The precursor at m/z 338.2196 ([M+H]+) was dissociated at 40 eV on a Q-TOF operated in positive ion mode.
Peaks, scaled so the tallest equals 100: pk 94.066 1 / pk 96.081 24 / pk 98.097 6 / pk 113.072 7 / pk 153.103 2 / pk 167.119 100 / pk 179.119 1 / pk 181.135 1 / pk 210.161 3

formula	C16H27N5O3
smiles	CCN1CCN(C2CCN(Cc3nc(CCOC)no3)CC2)C1=O
